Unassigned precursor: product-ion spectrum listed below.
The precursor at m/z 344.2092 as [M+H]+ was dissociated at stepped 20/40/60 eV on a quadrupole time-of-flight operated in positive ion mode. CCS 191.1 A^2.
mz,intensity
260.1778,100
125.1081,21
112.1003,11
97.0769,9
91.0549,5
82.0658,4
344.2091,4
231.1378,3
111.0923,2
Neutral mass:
343.2008
Which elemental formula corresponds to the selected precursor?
C18H26N5O2+
Fragment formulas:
260.1778 C15H22N3O+; 125.1081 C7H13N2+; 112.1003 C6H12N2+; 97.0769 C5H9N2+; 91.0549 C7H7+
Determine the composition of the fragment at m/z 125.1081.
C7H13N2+
What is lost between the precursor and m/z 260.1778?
C3H4N2O
Any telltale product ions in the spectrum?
91.0549 = benzyl/tropylium
Elemental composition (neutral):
C18H25N5O2
Total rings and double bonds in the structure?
9
Structural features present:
amide; tertiary amine; benzene ring; piperazine
2D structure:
Cc1noc(C(C)N2CCN(CC(=O)NCc3ccccc3)CC2)n1
Name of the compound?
N-benzyl-2-{4-[1-(3-methyl-1,2,4-oxadiazol-5-yl)ethyl]piperazin-1-yl}acetamide
